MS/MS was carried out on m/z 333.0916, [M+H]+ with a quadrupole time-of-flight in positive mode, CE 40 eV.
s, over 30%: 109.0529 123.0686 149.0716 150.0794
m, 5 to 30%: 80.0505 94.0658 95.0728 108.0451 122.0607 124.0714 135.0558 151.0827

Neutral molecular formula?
C16H16N2O4S
Enter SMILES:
Cc1cnc2c(c1)N(S(=O)(=O)c1cccc3c1OCC3)CCO2
